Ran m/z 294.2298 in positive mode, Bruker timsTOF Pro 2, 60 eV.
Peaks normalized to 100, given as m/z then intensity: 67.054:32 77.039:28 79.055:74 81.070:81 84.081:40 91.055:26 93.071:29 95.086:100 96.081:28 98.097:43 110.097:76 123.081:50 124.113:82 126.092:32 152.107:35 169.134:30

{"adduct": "[M+H]+", "formula": "C15H27N5O", "smiles": "CC(C)(C)n1ncnc1CN1CCCC(CC(N)=O)CC1", "name": "2-{1-[(1-tert-butyl-1H-1,2,4-triazol-5-yl)methyl]azepan-4-yl}acetamide"}
